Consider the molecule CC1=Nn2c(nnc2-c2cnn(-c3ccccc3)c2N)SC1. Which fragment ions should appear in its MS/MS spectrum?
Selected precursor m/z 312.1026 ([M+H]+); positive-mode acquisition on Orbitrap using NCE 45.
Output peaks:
mz	184.0742	185.0820	271.0762	212.0931	243.0574	158.0711	170.0712	182.0714	59.9902	87.0010	226.0435	202.0433
Relative intensity	1.000	0.353	0.138	0.130	0.091	0.043	0.042	0.041	0.037	0.034	0.029	0.029
ion	-	-	C12H11N6S+	-	C11H9N5S+	C9H8N3+	-	-	-	-	-	-
